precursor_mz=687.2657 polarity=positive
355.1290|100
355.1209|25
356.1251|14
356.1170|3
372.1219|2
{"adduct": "[2M+Na]+", "neutral_mass": "332.1372", "formula": "C17H20N2O5", "rdbe": "9", "instrument": "Bruker timsTOF Pro 2", "collision_energy": "20 eV"}
